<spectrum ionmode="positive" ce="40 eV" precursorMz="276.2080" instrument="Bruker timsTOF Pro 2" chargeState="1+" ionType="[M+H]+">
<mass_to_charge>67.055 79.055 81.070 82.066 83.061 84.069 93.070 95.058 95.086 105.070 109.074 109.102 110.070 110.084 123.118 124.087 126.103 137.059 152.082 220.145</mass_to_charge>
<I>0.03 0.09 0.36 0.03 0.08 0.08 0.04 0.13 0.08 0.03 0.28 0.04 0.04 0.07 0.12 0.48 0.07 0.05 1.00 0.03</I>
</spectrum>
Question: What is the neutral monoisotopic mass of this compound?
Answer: 275.1998
Question: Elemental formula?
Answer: C16H25N3O
Question: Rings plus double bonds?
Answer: 6
Question: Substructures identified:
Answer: amide; pyrazole
Question: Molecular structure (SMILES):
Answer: Cc1c(NC(=O)C2C(C=C(C)C)C2(C)C)c(C)nn1C
